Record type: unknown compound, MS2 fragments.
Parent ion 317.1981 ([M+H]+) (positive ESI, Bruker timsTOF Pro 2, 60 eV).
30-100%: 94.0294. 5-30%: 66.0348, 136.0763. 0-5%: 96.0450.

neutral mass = 316.1899
fragments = 136.0763 C8H10NO+; 94.0294 C5H4NO+; 66.0348 C4H4N+
formula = C17H24N4O2
smiles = Cc1cc(CN2CCN(C(=O)c3cccn3C(C)C)CC2)no1
name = 1-[(5-methyl-1,2-oxazol-3-yl)methyl]-4-[1-(propan-2-yl)-1H-pyrrole-2-carbonyl]piperazine
